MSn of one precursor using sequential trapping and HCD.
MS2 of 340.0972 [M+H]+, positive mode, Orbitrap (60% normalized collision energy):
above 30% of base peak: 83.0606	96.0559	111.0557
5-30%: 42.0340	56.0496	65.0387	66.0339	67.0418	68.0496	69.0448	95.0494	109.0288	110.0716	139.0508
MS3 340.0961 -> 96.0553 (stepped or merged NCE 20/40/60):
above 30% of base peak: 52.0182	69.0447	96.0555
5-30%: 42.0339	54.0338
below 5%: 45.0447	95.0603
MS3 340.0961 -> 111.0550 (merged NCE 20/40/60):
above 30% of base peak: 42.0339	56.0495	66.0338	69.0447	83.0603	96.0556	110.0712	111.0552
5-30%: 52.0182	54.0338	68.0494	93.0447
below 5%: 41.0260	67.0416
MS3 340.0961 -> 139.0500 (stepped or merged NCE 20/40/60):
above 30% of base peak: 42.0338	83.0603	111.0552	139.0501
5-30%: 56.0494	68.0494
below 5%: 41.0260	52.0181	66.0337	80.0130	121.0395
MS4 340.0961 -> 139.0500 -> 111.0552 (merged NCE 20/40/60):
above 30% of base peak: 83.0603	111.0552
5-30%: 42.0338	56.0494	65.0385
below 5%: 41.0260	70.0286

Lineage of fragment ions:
C14H18N3O5S+ -(C10H12O5S)-> C4H6N3+
C14H18N3O5S+ -(C9H11NO4S)-> C5H7N2O+
C14H18N3O5S+ -(C8H11NO3S)-> C6H7N2O2+ -(CO)-> C5H7N2O+
Question: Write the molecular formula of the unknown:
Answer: C14H17N3O5S
Question: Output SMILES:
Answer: CCOc1ccc(S(=O)(=O)NC(C(=O)O)c2cnn(C)c2)cc1
